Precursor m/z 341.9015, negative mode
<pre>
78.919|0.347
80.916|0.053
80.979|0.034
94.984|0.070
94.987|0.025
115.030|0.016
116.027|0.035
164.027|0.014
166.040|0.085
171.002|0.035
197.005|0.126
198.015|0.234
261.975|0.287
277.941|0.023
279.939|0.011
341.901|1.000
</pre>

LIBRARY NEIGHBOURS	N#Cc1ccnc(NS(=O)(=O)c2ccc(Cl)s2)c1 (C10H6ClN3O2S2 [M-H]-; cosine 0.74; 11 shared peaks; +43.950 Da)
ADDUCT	[M-H]-
FORMULA	C10H6BrN3O2S2
SMILES	N#Cc1ccnc(NS(=O)(=O)c2ccc(Br)s2)c1
INSTRUMENT	Bruker timsTOF Pro 2
COLLISION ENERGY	20/40/60 eV combined
CCS	161.5
